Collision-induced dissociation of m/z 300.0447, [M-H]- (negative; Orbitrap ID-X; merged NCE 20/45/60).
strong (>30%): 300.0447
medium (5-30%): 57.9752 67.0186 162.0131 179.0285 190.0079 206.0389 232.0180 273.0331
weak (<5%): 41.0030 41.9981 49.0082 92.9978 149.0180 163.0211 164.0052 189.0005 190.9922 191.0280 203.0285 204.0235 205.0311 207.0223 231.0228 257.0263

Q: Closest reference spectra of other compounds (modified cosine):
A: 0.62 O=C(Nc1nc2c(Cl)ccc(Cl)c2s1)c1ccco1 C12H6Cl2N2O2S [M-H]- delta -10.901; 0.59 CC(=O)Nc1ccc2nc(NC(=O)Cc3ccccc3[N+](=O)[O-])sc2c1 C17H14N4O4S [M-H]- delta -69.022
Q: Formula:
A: C14H11N3O3S
Q: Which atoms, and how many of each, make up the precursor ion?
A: C14H10N3O3S-
Q: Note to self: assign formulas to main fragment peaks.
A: 232.0180 C10H6N3O2S-, 206.0389 C9H8N3OS-, 190.0079 C8H4N3OS-, 179.0285 C8H7N2OS-, 162.0131 C7H4N3S-, 67.0186 C4H3O-
Q: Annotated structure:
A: CC(=O)Nc1ccc2nc(NC(=O)c3ccco3)sc2c1
